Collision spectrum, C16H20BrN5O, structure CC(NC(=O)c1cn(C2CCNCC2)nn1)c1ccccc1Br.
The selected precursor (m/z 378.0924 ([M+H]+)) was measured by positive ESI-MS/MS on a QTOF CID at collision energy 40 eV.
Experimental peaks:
mass	Height
82.066	10
84.082	100
103.055	4
104.057	5
104.063	30
122.063	4
123.093	6
139.111	5
151.087	12
158.060	5
182.981	75
Ion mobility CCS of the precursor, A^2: 193.7
